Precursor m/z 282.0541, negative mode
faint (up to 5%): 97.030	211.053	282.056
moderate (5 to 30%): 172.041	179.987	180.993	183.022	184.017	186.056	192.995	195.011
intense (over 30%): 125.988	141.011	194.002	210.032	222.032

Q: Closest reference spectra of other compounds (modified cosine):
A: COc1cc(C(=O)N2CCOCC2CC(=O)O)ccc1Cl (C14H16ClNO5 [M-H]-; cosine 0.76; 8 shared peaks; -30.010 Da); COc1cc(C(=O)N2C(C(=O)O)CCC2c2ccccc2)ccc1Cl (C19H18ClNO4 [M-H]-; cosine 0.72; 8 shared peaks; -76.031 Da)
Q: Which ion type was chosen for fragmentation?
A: [M-H]-
Q: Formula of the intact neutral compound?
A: C13H14ClNO4
Q: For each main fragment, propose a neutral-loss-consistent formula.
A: 222.032 C11H9ClNO2-; 210.032 C10H9ClNO2-; 194.002 C9H5ClNO2-; 141.011 C7H6ClO-; 125.988 C6H3ClO-
Q: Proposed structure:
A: COc1cc(C(=O)NC2CC(C(=O)O)C2)ccc1Cl
Q: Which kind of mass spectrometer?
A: Bruker timsTOF Pro 2
Q: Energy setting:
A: 40 eV
Q: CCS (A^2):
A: 164.1
